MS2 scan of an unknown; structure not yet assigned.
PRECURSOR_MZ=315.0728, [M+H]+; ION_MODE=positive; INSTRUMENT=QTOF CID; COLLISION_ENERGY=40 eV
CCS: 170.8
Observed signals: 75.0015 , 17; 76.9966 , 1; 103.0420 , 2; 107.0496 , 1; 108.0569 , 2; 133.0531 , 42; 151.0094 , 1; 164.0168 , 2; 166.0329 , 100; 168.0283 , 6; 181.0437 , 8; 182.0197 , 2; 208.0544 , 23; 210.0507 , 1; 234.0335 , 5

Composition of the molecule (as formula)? C12H12F2N4O2S
Q: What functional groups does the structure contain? methoxy; urea; benzene ring
Tentative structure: COc1cccc(-c2nsc(NC(=O)NCC(F)F)n2)c1
